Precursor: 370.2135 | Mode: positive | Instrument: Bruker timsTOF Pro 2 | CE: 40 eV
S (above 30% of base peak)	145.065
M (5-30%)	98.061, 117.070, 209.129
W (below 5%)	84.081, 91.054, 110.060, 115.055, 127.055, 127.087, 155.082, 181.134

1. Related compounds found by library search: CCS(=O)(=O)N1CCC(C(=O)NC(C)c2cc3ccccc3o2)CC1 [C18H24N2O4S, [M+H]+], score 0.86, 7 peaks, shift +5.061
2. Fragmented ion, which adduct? [M+H]+
3. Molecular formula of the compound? C21H27N3O3
4. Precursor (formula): C21H28N3O3+
5. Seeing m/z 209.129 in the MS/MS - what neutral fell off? C10H11NO
6. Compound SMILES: CC(NC(=O)C1CCCN(C(=O)N2CCCC2)C1)c1cc2ccccc2o1
